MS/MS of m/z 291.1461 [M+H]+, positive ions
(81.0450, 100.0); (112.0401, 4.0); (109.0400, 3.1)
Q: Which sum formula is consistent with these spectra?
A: C14H18N4O3
Q: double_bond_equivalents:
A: 8
Q: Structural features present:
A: amide, imide, pyrrolidine, pyrazole
Q: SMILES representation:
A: CC(C)n1ccc(CC(=O)N2CC3C(=O)NC(=O)C3C2)n1
Q: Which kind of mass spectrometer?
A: Bruker timsTOF Pro 2
Q: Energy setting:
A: 60 eV
Q: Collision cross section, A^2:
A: 170.4
